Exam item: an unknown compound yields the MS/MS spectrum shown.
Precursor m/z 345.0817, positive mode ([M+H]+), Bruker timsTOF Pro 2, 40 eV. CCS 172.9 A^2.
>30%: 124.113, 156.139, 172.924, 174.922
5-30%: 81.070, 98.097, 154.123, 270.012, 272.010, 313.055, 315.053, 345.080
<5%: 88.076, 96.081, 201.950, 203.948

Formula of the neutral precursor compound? C14H21BrN2O3
State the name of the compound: 5-bromo-N-{[1-(2-methoxyethyl)piperidin-4-yl]methyl}furan-3-carboxamide
Candidate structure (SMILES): COCCN1CCC(CNC(=O)c2coc(Br)c2)CC1
